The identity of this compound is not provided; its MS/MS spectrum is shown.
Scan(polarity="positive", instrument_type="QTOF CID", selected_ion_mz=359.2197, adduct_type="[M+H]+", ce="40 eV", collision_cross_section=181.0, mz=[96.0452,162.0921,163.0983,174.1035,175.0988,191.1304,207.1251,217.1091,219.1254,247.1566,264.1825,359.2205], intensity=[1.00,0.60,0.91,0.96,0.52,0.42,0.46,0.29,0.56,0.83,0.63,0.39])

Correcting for [M+H]+, the parent compound comes out at 359.2197 - 1.0073 = 358.2124 Da.
At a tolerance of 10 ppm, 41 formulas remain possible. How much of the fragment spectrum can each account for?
C18H26N6O2 +2.0 ppm, 100%
C13H24F2N10 -8.2 ppm, 86%
C16H25F3N6 +8.8 ppm, 86%
C18H31FN2O2S +9.5 ppm, 100%
Equal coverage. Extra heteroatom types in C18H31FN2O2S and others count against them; C18H26N6O2 stands (+2.0 ppm, RDBE 9).
Annotated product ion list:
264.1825 C13H22N5O+, loss of C5H5NO
247.1566 C13H19N4O+, loss of C5H8N2O
219.1254 C11H15N4O+, loss of C7H12N2O
207.1251 C10H15N4O+, loss of C8H12N2O
191.1304 C10H15N4+, loss of C8H12N2O2
175.0988 C9H11N4+, loss of C9H16N2O2
174.1035 C10H12N3+, loss of C8H15N3O2
163.0983 C8H11N4+, loss of C10H16N2O2
96.0452 C5H6NO+, loss of C13H21N5O
Correct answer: Cc1cc(CNC2CCN(c3nc(C(=O)N(C)C)nc(C)c3C)C2)on1 with formula C18H26N6O2
